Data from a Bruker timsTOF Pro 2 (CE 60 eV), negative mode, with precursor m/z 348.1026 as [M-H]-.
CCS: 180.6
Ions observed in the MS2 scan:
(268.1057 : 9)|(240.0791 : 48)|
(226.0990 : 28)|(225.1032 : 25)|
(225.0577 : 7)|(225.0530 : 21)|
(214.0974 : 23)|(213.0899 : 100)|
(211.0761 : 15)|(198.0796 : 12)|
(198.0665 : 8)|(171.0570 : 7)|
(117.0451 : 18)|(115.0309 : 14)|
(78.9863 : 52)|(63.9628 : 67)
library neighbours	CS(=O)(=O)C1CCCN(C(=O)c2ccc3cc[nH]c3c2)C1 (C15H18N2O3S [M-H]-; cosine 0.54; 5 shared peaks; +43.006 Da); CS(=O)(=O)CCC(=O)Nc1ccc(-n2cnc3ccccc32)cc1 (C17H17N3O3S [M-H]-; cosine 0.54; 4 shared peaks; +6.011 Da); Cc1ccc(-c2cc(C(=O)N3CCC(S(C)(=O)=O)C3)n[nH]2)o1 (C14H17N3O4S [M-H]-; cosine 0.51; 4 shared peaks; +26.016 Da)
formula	C16H19N3O4S
smiles	CCc1cc(=O)[nH]c(-c2cccc(NC(=O)CCS(C)(=O)=O)c2)n1
